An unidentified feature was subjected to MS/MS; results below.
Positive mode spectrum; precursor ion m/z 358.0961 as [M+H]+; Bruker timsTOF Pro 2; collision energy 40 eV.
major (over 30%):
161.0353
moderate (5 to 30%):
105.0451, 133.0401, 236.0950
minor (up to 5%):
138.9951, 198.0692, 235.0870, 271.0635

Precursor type [M+H]+; M(neutral) = 358.0961 - 1.0073 = 357.0888 Da.
With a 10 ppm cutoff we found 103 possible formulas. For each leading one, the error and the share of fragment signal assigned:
C13H13F2N5O5 +1.0 ppm, 100%
C16H15N5O3S -2.1 ppm, 100%
C18H16ClN3O3 +2.3 ppm, 100%
C17H16N3O4P +2.7 ppm, 100%
C17H21Cl2NO3 -2.9 ppm, 100%
Spectrum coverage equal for C18H16ClN3O3 and C13H13F2N5O5. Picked C18H16ClN3O3, +2.3 ppm, RDBE 12.
What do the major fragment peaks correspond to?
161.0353 C8H5N2O2+, loss of C10H12ClNO
133.0401 C7H5N2O+, loss of C11H12ClNO2
105.0451 C6H5N2+, loss of C12H12ClNO3
Fragment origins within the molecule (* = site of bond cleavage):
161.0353 *C(=O)c1ccc2[nH]c(=O)[nH]c2c1
133.0401 *c1ccc2[nH]c(=O)[nH]c2c1
We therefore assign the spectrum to c1cc(C2CN(C(=O)c3ccc4[nH]c(=O)[nH]c4c3)CCO2)ccc1Cl, a compound of formula C18H16ClN3O3.
